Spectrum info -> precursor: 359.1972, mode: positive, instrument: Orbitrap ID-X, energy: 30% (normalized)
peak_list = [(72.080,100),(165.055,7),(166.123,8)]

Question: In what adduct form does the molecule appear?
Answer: [M+H]+
Question: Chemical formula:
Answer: C20H26N2O4
Question: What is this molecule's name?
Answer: Itopride
Question: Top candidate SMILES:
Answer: COc1ccc(C(=O)NCc2ccc(OCCN(C)C)cc2)cc1OC
